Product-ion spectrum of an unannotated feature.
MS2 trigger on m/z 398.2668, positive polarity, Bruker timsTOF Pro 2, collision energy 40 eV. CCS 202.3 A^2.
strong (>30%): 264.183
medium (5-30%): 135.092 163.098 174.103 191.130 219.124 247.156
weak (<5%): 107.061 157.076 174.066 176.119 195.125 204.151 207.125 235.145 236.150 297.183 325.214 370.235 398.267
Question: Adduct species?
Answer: [M+H]+
Question: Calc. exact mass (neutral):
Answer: 397.2590
Question: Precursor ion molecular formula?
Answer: C21H32N7O+
Question: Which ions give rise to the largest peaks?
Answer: 264.183 C13H22N5O+; 247.156 C13H19N4O+; 219.124 C11H15N4O+; 191.130 C10H15N4+; 174.103 C10H12N3+; 163.098 C8H11N4+; 135.092 C8H11N2+; 107.061 C6H7N2+
Question: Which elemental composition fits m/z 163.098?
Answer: C8H11N4+
Question: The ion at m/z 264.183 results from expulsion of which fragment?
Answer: C8H10N2
Question: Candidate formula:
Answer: C21H31N7O
Question: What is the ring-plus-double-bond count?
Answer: 10
Question: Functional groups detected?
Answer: amide, secondary amine, aniline nitrogen, pyrrolidine, pyrazole, pyrimidine
Question: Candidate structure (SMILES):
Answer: Cc1nc(C(=O)N(C)C)nc(N2CCC(NCc3cc(C4CCC4)[nH]n3)C2)c1C
